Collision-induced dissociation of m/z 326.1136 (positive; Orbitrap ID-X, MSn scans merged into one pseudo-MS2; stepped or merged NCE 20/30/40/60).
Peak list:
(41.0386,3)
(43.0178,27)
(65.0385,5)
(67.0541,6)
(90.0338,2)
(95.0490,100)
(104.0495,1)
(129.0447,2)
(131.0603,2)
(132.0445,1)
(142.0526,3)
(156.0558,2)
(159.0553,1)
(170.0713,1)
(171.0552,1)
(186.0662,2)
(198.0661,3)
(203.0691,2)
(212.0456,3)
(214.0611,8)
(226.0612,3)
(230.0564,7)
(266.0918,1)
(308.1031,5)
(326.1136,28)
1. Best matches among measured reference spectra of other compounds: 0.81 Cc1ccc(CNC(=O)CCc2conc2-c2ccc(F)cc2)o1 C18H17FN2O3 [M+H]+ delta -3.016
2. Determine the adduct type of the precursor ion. [M+H]+
3. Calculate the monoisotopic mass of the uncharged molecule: 325.1063
4. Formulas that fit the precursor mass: C17H15N3O4 (+0.2 ppm), C10H15N9O2S (-1.9 ppm), C9H20Cl2F3N5 (+4.7 ppm), C15H20NO5P (-4.9 ppm); 31 CHNOPSFCl formulas within 5 ppm
5. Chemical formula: C17H15N3O4
6. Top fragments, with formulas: 230.0564 C11H8N3O3+, 214.0611 C11H8N3O2+, 95.0490 C6H7O+, 67.0541 C5H7+, 43.0178 C2H3O+
7. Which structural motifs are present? carboxylic acid, amide, benzene ring, furan, pyrazole
8. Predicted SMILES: Cc1ccc(CC(=O)Nc2cccc(-n3ccc(C(=O)O)n3)c2)o1
